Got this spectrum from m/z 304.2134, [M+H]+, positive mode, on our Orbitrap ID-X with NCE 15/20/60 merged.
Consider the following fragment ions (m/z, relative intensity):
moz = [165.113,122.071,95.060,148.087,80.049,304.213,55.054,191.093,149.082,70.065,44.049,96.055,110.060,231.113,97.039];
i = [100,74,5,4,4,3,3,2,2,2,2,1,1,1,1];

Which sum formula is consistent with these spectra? C16H25N5O. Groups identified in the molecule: aniline nitrogen; urea; piperazine; pyrimidine. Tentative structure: C1(C)(C)CCC(NC(=O)N2CCN(c3ncccn3)CC2)C1.
